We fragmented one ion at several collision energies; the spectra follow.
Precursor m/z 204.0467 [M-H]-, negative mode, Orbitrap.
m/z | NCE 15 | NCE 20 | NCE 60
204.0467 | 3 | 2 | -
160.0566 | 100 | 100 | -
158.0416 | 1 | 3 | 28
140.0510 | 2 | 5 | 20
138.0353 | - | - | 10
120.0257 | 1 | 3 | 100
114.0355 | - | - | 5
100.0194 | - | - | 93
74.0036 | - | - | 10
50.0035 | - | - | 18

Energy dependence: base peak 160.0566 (C10H7FN-) at low CE -> 120.0257 (C7H3FN-) at high CE.
1. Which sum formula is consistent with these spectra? C11H8FNO2
2. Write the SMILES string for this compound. N#Cc1cc(F)cc(C2(C(=O)O)CC2)c1
3. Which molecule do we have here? 1-(3-cyano-5-fluorophenyl)cyclopropane-1-carboxylic acid
